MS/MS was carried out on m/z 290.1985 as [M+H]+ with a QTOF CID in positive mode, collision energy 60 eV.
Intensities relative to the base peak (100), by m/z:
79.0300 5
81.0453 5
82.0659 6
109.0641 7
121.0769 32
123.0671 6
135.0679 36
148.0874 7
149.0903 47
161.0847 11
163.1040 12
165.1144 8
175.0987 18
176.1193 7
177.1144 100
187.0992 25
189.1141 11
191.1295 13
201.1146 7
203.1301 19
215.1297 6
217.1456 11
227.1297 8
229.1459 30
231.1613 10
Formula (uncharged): C15H23N5O
Functional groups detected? amide; aniline nitrogen; piperidine; pyrrolidine; pyrimidine
Write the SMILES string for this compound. NC(=O)CC1CCN(c2cc(N3CCCC3)ncn2)CC1
